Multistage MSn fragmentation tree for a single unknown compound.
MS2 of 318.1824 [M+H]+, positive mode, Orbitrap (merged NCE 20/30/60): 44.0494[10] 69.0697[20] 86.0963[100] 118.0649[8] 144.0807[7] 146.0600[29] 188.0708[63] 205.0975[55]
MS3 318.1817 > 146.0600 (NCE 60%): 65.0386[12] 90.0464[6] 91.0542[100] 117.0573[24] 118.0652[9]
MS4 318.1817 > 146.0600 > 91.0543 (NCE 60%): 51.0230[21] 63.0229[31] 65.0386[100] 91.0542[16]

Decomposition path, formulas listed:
C17H24N3O3+ -(C8H16N2O2)-> C9H8NO+ -(C2HNO)-> C7H7+
Q: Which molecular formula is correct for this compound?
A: C17H23N3O3
Q: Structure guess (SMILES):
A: CCC(C)C(N)C(=O)NC(Cc1c[nH]c2ccccc12)C(=O)O
Q: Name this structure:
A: isoleucyltryptophan
